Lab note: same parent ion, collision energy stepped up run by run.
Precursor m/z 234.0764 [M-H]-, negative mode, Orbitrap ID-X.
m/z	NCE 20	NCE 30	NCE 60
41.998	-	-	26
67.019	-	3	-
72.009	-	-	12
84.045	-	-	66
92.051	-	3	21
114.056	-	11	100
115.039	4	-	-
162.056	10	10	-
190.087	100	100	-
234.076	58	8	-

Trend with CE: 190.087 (C11H12NO2-) dominant early, 114.056 (C5H8NO2-) dominant late.
Formula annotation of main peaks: 190.087 C11H12NO2-; 162.056 C9H8NO2-; 114.056 C5H8NO2-; 92.051 C6H6N-; 84.045 C4H6NO-; 72.009 C2H2NO2-; 41.998 CNO-
Best-fit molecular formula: C12H13NO4
In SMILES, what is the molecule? O=C(O)c1cccc(NC(=O)C2CCCO2)c1
